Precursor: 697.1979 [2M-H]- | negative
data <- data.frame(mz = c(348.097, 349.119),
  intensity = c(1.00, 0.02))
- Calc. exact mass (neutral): 349.1038
- State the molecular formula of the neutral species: C17H14F3N3O2
- Instrument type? Bruker timsTOF Pro 2
- CE: 40 eV
- CCS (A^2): 235.9
